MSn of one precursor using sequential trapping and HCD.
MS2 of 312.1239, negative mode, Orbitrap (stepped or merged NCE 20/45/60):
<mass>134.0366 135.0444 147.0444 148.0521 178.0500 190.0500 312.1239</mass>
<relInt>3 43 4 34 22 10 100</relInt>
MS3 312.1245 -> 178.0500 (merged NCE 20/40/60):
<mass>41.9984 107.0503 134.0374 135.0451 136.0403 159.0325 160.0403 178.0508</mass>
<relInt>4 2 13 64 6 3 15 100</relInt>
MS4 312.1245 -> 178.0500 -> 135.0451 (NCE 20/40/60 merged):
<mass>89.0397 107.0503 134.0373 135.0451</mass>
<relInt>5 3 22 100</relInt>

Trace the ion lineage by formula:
C18H18NO4- -(C9H10O)-> C9H8NO3- -(CHNO)-> C8H7O2-
Question: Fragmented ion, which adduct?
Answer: [M-H]-
Question: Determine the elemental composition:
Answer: C18H19NO4
Question: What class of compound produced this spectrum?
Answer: Benzenoids / Phenols
Question: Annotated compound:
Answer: N-Caffeoyl O-methyltyramine
Question: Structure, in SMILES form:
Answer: COc1ccc(CCNC(=O)C=Cc2ccc(O)c(O)c2)cc1
